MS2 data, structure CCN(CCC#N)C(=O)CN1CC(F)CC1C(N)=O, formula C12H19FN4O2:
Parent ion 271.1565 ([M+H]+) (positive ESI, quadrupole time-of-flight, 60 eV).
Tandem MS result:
strong (>30%): 80.0502 88.0564
medium (5-30%): 68.0504 100.0562
weak (<5%): 78.0348 82.0663 111.0920
